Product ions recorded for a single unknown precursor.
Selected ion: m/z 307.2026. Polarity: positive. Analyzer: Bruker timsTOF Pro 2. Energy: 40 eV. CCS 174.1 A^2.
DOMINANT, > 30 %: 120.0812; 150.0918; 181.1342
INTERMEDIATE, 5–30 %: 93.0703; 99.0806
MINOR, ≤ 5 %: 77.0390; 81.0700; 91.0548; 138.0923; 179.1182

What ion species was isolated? [M+H]+. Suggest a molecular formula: C17H26N2O3. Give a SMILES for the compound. COc1c(C)cnc(CN(C)C(=O)C2CCCOC2C)c1C.
